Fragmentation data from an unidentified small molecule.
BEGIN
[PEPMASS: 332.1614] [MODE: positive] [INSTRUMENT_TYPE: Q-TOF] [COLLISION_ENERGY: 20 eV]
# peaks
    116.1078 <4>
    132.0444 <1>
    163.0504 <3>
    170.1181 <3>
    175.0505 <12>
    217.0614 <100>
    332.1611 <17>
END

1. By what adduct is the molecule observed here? [M+H]+
2. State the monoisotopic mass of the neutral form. 331.1532
3. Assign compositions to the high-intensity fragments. 217.0614 C11H9N2O3+, 175.0505 C9H7N2O2+, 170.1181 C9H16NO2+, 116.1078 C6H14NO+
4. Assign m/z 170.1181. C9H16NO2+
5. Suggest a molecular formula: C17H21N3O4
6. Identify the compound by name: 1-[3-(2-ethylmorpholin-4-yl)-3-oxopropyl]-1,2,3,4-tetrahydroquinazoline-2,4-dione
7. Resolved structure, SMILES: CCC1CN(C(=O)CCn2c(=O)[nH]c(=O)c3ccccc32)CCO1
